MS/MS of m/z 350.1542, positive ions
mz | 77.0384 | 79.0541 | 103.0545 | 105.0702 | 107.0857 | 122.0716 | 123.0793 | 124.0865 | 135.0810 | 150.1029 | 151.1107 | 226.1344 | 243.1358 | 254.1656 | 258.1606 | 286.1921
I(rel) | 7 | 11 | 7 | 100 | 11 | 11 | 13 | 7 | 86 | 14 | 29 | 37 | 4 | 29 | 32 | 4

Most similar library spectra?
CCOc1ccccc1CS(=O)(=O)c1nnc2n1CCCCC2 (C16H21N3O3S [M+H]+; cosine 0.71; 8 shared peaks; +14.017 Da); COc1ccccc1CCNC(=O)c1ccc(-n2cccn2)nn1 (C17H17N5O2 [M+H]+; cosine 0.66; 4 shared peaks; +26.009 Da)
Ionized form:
[M+H]+
Possible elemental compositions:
C17H23N3O3S (+2.6 ppm), C17H23F4NS (-5.2 ppm), C19H24ClNO3 (+7.0 ppm); 61 CHNOPSFCl formulas within 10 ppm
Provide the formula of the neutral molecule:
C17H23N3O3S
Which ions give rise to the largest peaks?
150.1029 C8H12N3+, 135.0810 C9H11O+, 105.0702 C8H9+
Which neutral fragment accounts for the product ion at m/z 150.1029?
C9H12O3S
Translate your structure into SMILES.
COc1ccc(C)cc1CS(=O)(=O)Cc1nnc(C2CCC2)n1C
MS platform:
Bruker timsTOF Pro 2
Collision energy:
40 eV
CCS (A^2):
179.0
